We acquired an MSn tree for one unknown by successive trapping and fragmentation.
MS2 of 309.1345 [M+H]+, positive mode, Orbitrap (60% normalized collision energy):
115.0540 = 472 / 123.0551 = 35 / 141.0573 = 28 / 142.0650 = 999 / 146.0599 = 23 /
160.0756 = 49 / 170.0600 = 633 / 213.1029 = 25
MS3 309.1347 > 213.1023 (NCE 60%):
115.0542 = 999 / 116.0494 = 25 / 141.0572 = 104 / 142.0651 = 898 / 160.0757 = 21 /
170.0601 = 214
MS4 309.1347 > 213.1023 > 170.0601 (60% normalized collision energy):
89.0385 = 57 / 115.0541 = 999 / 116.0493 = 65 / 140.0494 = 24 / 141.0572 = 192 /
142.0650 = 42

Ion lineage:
C17H17N4O2+ -(C4H4N2O)-> C13H13N2O+ -(C2H5N)-> C11H8NO+
Q: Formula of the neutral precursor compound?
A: C17H16N4O2
Q: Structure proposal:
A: O=C(NCCn1ncccc1=O)c1ccc(-n2cccc2)cc1
